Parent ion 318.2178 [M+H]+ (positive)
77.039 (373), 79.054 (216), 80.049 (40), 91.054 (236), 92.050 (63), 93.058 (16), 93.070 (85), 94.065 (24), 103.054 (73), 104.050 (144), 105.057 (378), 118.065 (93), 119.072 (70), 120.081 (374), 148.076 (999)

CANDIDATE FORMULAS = C18H27N3O2 (+0.6 ppm), C11H27N9S (-1.5 ppm), C15H28FN3O3 (-3.0 ppm), C13H28ClN7 (+3.3 ppm); 11 CHNOPSFCl formulas within 10 ppm
FORMULA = C18H27N3O2
FRAGMENTS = 148.076 C9H10NO+; 120.081 C8H10N+; 105.057 C7H7N+
SMILES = CN(C)c1ccc(C(=O)NCCNC(=O)CC2CCCC2)cc1
NAME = 2-cyclopentyl-N-(2-{[4-(dimethylamino)phenyl]formamido}ethyl)acetamide
INSTRUMENT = Bruker timsTOF Pro 2
COLLISION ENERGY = 60 eV
CCS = 186.1
